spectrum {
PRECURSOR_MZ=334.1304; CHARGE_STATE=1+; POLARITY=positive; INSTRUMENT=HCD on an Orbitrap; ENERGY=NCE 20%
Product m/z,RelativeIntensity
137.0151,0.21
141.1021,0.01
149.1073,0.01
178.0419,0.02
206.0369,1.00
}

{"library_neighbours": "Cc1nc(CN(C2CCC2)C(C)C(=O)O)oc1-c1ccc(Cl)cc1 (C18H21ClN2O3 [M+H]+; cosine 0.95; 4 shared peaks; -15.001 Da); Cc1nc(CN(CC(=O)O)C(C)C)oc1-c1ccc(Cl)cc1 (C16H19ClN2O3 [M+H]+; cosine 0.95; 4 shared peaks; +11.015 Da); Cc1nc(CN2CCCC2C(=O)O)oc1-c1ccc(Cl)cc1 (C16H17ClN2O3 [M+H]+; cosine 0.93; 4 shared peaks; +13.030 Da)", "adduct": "[M+H]+", "candidate_formulas": "C18H15N5O2 (+1.6 ppm), C14H24Cl2F3N (-2.0 ppm), C17H20ClN3O2 (-3.8 ppm); 31 CHNOPSFCl formulas within 5 ppm", "formula": "C17H20ClN3O2", "precursor_ion": "C17H21ClN3O2+", "fragments": "206.0369 C11H9ClNO+", "groups": "lactam; tertiary amine; benzene ring; piperazine; aryl chloride", "smiles": "Cc1nc(CN2CC(=O)N(C)C(C)C2)oc1-c1ccc(Cl)cc1"}
